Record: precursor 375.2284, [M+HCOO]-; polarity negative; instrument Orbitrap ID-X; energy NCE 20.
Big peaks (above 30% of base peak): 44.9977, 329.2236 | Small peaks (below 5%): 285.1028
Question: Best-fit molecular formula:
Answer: C20H30N2O2
Question: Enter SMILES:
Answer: c1ccc(O)cc1C1CC1C(=O)N1CCC(CN(CC)CC)CC1
Question: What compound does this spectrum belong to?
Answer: rac-3-[(1R,2R)-2-{4-[(diethylamino)methyl]piperidine-1-carbonyl}cyclopropyl]phenol
